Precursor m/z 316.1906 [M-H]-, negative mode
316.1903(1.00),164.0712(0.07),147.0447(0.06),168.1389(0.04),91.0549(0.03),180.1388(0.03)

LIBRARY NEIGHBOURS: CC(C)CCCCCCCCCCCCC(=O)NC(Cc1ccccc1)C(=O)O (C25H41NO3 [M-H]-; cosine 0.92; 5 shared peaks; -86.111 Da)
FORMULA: C19H27NO3
FRAGMENTS: 168.1389 C10H18NO-, 164.0712 C9H10NO2-, 147.0447 C9H7O2-
RDBE: 7
CLASS: Carboxylic acids and derivatives / Amino acids, peptides, and analogues
GROUPS: carboxylic acid; amide; benzene ring
SMILES: CC(C)C1CCC(C(=O)NC(Cc2ccccc2)C(=O)O)CC1
NAME: nateglinide
INSTRUMENT: Orbitrap ID-X
COLLISION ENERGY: NCE 20%
